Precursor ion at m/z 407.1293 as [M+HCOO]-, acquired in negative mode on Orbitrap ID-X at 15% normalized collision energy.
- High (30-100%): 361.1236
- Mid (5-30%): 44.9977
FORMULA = C18H20ClFN4O
FRAGMENTS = 361.1236 C18H19ClFN4O-
SMILES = Cc1nnc2n1CC(C(=O)NCC1(c3ccc(F)cc3Cl)CC1)CC2
